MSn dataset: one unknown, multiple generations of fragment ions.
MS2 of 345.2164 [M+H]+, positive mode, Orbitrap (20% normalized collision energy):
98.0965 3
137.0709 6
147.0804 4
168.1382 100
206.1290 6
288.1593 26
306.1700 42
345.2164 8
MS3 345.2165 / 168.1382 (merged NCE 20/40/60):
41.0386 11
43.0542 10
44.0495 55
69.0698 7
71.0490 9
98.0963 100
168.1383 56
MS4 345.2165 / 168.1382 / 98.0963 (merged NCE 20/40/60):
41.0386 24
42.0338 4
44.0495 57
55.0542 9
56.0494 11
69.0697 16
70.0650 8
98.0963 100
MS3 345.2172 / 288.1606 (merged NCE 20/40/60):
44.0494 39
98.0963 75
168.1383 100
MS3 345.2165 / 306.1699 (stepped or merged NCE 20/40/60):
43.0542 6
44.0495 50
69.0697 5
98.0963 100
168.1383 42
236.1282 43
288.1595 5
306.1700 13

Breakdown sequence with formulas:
C20H29N2O3+, minus C10H11NO2 gives C10H18NO+, minus C4H6O gives C6H12N+
C20H29N2O3+, minus C3H7N gives C17H22NO3+
Predicted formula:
C20H28N2O3
Inferred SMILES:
CCCC(=O)N1CCCC(COc2ccc(C(=O)NC3CC3)cc2)C1
Best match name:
4-[(1-BUTANOYLPIPERIDIN-3-YL)METHOXY]-N-CYCLOPROPYLBENZAMIDE
